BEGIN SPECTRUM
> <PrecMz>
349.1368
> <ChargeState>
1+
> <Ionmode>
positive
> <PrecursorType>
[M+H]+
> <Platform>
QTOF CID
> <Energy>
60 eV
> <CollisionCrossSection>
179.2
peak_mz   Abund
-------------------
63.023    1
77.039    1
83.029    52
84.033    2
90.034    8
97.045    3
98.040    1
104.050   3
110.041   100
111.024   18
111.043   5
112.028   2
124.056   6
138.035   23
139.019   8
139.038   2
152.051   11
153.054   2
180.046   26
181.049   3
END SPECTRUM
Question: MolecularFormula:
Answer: C18H18F2N2O3
Question: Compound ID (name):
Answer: 5-acetamido-2-fluoro-N-[5-fluoro-2-(propan-2-yloxy)phenyl]benzamide
Question: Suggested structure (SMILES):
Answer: CC(=O)Nc1ccc(F)c(C(=O)Nc2cc(F)ccc2OC(C)C)c1
